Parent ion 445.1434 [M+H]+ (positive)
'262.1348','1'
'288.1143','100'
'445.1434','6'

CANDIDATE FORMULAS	C10H22ClF5N10S (+0.7 ppm), C22H22ClFN4O3 (-0.7 ppm), C16H30Cl2N4O4S (-0.8 ppm), C23H20N6O2S (-1.6 ppm), C25H21ClN4O2 (+1.8 ppm); 141 CHNOPSFCl formulas within 5 ppm
FORMULA	C22H22ClFN4O3
SMILES	COc1ccc(Cl)cc1NC(=O)N1CCCC(c2nnc(Cc3ccc(F)cc3)o2)C1
INSTRUMENT	Orbitrap ID-X
COLLISION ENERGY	NCE 20%
